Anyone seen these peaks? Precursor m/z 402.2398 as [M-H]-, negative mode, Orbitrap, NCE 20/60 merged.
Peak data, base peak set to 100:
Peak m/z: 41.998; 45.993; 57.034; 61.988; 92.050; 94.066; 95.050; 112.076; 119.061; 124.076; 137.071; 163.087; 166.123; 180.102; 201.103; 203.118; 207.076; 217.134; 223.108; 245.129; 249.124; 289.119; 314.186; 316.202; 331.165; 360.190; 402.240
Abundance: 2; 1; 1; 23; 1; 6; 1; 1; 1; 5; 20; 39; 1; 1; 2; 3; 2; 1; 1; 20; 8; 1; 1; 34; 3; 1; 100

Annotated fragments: 331.165 C18H23N2O4-; 316.202 C18H26N3O2-; 249.124 C13H17N2O3-; 245.129 C14H17N2O2-; 163.087 C9H11N2O-; 137.071 C7H9N2O-; 124.076 C7H10NO-; 94.066 C6H8N-. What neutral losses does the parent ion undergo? C4H9N (pyrrolidine) to 331.165. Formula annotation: C22H33N3O4. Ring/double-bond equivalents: 8. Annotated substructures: ester, amide, piperidine, pyrrolidine. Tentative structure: Cc1[nH]c(C(=O)N2CCC(CC(=O)N3CCCC3)CC2)c(C)c1C(=O)OC(C)C. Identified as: PROPAN-2-YL 2,4-DIMETHYL-5-{4-[2-OXO-2-(PYRROLIDIN-1-YL)ETHYL]PIPERIDINE-1-CARBONYL}-1H-PYRROLE-3-CARBOXYLATE.
